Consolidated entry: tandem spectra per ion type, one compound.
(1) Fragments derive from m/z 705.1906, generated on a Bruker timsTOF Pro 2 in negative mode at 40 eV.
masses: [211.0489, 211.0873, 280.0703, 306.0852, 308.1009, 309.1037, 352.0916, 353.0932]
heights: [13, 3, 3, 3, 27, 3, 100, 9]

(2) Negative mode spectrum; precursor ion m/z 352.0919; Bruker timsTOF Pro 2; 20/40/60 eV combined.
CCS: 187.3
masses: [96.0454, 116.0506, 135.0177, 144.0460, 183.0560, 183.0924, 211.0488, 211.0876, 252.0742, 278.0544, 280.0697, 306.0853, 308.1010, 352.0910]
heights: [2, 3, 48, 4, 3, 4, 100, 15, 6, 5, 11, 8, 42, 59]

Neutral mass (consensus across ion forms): 353.0989 from 705.1906 as [2M-H]-, 353.0992 from 352.0919 as [M-H]-
{"formula": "C16H14F3N3O3", "fragments": "from the [M-H]- precursor, 308.1010 C15H13F3N3O-, 280.0697 C16H8F2N3-, 211.0876 C13H11N2O-, 211.0488 C10H6F3N2-, 135.0177 C4H2F3N2-", "smiles": "O=C(O)C1CCCN1C(=O)c1ccc(-n2ccc(C(F)(F)F)n2)cc1"}
